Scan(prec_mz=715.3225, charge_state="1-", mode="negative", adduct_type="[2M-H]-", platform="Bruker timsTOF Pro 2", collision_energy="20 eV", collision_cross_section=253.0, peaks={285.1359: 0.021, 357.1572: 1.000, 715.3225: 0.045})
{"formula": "C18H22N4O4", "fragments": "357.1572 C18H21N4O4-", "smiles": "Cc1cc(-n2cncn2)ccc1C(=O)N(CCC(=O)O)C1CCOCC1"}
